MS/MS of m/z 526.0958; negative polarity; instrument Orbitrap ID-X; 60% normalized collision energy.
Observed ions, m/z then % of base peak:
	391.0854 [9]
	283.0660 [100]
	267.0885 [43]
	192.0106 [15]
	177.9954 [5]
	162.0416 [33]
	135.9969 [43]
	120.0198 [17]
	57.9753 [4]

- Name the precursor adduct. [M+HCOO]-
- Formula: C23H20ClN5O3S
- Structure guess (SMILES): COc1ccc(NC(=O)CSc2nc3nccnc3c(=O)n2Cc2ccc(C)cc2)cc1Cl
